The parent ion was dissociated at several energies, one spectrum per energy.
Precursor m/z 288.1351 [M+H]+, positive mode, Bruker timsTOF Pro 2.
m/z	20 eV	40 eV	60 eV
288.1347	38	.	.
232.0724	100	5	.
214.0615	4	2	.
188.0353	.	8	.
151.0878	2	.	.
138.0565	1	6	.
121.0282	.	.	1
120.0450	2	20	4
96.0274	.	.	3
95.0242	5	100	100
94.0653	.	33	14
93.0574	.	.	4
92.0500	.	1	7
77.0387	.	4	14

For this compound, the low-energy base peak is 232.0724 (C11H10N3O3+) and the high-energy base peak is 95.0242 (C4H3N2O+).
Question: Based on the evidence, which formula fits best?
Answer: C15H17N3O3
Question: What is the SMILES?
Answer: c1(C(=O)Nc2ccc(C(=O)O)cc2)cnn(C(C)(C)C)c1
